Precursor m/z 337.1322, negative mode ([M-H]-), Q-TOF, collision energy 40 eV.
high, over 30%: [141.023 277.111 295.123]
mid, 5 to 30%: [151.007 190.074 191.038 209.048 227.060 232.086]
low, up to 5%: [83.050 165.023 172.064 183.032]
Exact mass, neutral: 338.1397. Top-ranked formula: C17H23ClN2O3. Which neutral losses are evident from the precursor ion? C2H2O (ketene) to 295.123. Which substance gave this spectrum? N-(5-chloro-2-acetamidophenyl)-2-(cyclopentyloxy)butanamide. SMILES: CCC(OC1CCCC1)C(=O)Nc1cc(Cl)ccc1NC(C)=O.
